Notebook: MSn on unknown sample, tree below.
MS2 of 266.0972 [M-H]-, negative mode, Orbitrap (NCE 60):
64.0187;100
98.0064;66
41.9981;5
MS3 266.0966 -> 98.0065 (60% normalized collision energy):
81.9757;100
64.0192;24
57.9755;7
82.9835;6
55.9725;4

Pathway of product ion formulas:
C12H16N3O2S- -(C8H12N2O2)-> C4H4NS-
Formula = C12H17N3O2S
Smiles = Cc1cnc(C(C)NC(=O)C2CCCC(=O)N2)s1
